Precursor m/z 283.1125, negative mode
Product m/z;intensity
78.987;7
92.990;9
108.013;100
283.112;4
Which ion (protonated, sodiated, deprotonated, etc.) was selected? [M-H]-. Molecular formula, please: C13H20N2O3S. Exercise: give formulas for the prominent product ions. 108.013 C2H6NO2S-, 92.990 CH3NO2S-, 78.987 CH3O2S-. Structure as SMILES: CCCC(NC(=O)CS(=O)(=O)NC)c1ccccc1. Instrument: Bruker timsTOF Pro 2. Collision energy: 20 eV. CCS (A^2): 166.6.
